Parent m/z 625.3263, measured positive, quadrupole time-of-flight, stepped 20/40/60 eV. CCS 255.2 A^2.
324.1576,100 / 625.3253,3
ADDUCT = [2M+Na]+
FORMULA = C18H23NO3
FRAGMENTS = 324.1576 C18H23NNaO3+
